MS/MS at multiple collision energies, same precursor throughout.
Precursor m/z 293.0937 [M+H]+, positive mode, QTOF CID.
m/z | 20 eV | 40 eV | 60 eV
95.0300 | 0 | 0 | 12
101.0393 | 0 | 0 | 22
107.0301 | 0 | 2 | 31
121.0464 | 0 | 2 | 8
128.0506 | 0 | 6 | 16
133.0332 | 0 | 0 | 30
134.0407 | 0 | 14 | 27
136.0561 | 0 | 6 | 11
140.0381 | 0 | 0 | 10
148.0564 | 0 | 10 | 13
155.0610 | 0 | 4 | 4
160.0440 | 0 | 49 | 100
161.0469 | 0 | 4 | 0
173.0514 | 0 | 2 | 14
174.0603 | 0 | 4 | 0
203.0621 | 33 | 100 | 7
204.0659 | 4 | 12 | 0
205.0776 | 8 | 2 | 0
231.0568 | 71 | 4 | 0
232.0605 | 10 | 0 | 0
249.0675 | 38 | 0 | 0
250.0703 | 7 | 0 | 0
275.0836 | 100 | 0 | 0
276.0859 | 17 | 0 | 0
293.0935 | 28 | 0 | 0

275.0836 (C14H12FN2O3+) is most intense at low collision energy but is overtaken by 160.0440 (C9H5FN2+) at high collision energy.
Question: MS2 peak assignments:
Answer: 275.0836 C14H12FN2O3+; 249.0675 C12H10FN2O3+; 231.0568 C12H8FN2O2+; 203.0621 C11H8FN2O+; 173.0514 C10H6FN2+; 160.0440 C9H5FN2+; 95.0300 C6H4F+
Question: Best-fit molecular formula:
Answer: C14H13FN2O4
Question: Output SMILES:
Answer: Cc1cc(=O)c(C(=O)OCCO)nn1-c1ccccc1F
Question: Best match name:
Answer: 2-hydroxyethyl 1-(2-fluorophenyl)-6-methyl-4-oxo-1,4-dihydropyridazine-3-carboxylate
